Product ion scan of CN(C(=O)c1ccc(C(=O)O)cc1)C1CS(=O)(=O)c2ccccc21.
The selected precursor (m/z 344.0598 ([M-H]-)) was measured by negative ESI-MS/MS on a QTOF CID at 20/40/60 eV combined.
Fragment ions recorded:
(76.0320, 15) "C6H4-",
(101.0394, 4) "C8H5-",
(133.0537, 25) "C8H7NO-",
(165.0016, 8) "C8H5O2S-",
(236.1094, 3) "C16H14NO-",
(243.0493, 3),
(300.0709, 100) "C16H14NO3S-",
(344.0612, 45) "C17H14NO5S-"
